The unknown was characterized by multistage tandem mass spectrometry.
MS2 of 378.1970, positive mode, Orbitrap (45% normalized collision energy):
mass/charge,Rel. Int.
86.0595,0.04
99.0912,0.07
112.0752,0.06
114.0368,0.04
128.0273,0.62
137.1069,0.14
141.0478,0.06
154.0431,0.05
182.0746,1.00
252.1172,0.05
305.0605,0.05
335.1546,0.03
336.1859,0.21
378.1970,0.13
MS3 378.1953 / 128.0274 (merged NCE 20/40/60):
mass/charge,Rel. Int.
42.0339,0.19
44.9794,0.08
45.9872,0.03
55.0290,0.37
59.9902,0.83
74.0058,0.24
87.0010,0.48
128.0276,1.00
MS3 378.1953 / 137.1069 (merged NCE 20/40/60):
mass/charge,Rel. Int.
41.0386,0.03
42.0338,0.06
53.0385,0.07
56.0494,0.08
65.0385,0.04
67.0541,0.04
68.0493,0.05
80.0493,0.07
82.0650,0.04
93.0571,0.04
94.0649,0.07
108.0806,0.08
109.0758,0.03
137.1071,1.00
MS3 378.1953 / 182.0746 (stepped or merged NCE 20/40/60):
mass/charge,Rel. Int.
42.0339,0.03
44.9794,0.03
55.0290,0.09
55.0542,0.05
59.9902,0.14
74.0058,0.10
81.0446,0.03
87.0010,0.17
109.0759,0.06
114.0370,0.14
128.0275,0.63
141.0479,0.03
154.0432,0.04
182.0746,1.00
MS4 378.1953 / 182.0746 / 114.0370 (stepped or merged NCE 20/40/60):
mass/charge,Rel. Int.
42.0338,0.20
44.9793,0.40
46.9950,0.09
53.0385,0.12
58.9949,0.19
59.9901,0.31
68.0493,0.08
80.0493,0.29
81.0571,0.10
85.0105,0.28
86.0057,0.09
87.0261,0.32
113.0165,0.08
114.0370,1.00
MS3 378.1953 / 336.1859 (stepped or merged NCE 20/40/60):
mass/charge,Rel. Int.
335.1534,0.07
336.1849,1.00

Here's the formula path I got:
C18H28N5O2S+, minus C14H22N2O2 gives C4H6N3S+
C18H28N5O2S+, minus C10H15N3O2S gives C8H13N2+
C18H28N5O2S+, minus C10H16N2O2 gives C8H12N3S+
C18H28N5O2S+, minus C2H2O gives C16H26N5OS+
State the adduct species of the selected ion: [M+H]+. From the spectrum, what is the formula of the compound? C18H27N5O2S. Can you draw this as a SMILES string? CC(=O)N1CCN(CC#CCOC2CCN(c3nc(C)ns3)CC2)CC1. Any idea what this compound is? 1-[4-(4-{[1-(3-methyl-1,2,4-thiadiazol-5-yl)piperidin-4-yl]oxy}but-2-yn-1-yl)piperazin-1-yl]ethan-1-one.
